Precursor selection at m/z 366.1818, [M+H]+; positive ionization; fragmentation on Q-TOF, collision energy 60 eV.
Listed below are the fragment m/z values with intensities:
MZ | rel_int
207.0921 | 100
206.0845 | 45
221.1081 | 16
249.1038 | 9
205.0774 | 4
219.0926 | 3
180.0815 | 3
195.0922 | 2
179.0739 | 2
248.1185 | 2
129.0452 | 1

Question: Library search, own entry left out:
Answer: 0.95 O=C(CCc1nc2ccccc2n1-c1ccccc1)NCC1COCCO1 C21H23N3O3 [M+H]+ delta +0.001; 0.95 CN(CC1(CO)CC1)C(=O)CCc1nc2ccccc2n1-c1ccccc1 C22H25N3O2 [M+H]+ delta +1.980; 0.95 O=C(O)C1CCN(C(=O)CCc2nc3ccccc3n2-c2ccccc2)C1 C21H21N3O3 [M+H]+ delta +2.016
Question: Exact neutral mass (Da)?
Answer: 365.1739
Question: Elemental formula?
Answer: C21H23N3O3
Question: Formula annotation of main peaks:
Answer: 249.1038 C16H13N2O+; 221.1081 C15H13N2+; 219.0926 C15H11N2+; 207.0921 C14H11N2+; 206.0845 C14H10N2+; 205.0774 C14H9N2+
Question: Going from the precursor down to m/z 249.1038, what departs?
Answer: C5H11NO2
Question: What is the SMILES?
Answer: O=C(CCc1nc2ccccc2n1-c1ccccc1)NC1(CO)CCOC1
